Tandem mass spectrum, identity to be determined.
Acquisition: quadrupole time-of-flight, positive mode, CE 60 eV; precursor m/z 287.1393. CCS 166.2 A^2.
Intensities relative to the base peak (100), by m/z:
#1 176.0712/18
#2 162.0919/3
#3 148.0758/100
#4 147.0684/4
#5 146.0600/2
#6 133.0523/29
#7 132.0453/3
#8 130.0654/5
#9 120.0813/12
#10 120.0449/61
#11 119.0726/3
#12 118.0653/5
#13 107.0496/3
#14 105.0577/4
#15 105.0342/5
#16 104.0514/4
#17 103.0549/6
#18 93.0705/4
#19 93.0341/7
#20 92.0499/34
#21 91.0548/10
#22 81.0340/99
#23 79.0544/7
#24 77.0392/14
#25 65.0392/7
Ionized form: [M+H]+. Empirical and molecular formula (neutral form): C16H18N2O3. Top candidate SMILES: C1CN(C)c2cc(C(=O)N(C)Cc3ccco3)ccc2O1.
